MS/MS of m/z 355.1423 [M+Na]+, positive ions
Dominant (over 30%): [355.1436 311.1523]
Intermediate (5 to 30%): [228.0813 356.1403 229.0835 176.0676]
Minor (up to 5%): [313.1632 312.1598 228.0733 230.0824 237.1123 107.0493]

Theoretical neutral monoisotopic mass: 332.1536. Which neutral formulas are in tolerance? C13H22ClFN6O (+0.9 ppm), C18H21FN2O3 (-1.6 ppm), C16H21ClN6 (+4.4 ppm); 51 CHNOPSFCl formulas within 10 ppm. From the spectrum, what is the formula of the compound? C18H21FN2O3. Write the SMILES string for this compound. O=C(O)C1CCC(C(=O)N2CCc3ccc(F)cc3C2)N1C1CC1. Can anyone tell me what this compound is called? 1-cyclopropyl-5-(7-fluoro-1,2,3,4-tetrahydroisoquinoline-2-carbonyl)pyrrolidine-2-carboxylic acid. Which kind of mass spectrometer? Bruker timsTOF Pro 2. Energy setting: stepped 20/40/60 eV. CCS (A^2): 183.0.
